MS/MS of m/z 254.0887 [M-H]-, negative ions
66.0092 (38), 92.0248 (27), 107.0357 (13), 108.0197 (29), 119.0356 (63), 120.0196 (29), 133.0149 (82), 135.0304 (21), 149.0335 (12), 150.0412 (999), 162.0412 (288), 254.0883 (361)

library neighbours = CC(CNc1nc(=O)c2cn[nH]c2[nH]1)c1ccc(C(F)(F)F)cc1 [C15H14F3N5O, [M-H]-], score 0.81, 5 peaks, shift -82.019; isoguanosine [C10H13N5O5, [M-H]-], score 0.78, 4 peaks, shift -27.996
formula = C9H13N5O4
class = Imidazopyrimidines / Purines and purine derivatives
np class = Alkaloids / Pseudoalkaloids
name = Ganciclovir
smiles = Nc1nc(=O)c2ncn(COC(CO)CO)c2[nH]1
reported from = Homo sapiens, Acremonium persicinum
instrument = Orbitrap ID-X
collision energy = NCE 30%
